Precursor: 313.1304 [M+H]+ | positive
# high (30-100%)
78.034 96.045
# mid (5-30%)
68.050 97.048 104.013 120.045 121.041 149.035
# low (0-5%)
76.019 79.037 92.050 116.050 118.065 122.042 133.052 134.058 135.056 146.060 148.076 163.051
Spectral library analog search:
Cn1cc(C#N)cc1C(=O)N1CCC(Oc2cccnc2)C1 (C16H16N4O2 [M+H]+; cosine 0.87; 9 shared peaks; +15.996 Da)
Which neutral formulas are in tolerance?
C16H16N4O3 (+2.8 ppm), C14H13FN8 (-5.1 ppm), C11H17ClN8O (+5.6 ppm); 41 CHNOPSFCl formulas within 10 ppm
Top-ranked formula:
C16H16N4O3
Give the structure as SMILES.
NC(=O)c1ccc(C(=O)N2CCC(Oc3cccnc3)C2)cn1
Which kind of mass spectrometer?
Bruker timsTOF Pro 2
Which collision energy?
60 eV
Collision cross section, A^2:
165.3
